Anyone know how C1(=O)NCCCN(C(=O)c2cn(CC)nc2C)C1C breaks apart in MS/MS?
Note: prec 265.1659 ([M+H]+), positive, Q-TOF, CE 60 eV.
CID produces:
| m/z | rel. int. |
|---|---|
| 82.0293 | 6 |
| 109.0402 | 100 |
| 137.0717 | 11 |
